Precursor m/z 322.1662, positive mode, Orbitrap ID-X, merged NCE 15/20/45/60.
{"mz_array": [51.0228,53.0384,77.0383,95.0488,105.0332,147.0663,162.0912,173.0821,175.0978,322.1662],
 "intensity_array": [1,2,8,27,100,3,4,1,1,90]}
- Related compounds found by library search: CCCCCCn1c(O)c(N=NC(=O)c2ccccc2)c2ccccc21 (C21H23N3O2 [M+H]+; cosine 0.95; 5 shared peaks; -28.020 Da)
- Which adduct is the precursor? [M+H]+
- Top-ranked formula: C18H19N5O
- Assign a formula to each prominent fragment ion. 162.0912 C10H12NO+; 147.0663 C7H7N4+; 105.0332 C7H5O+; 95.0488 C6H7O+; 77.0383 C6H5+
- If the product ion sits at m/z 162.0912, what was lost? C8H8N4
- SMILES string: O=C(c1ccccc1)N1CCCN(c2ncnc3[nH]ccc23)CC1
